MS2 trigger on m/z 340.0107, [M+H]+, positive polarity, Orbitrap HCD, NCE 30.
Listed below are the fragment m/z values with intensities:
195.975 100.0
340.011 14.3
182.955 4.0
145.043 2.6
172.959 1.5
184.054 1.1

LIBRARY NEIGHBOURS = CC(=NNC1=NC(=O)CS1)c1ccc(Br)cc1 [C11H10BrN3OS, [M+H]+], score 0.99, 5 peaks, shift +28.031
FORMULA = C13H14BrN3OS
FRAGMENTS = 195.975 C8H7BrN+
SMILES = CCC1SC(NN=C(C)c2ccc(Br)cc2)=NC1=O
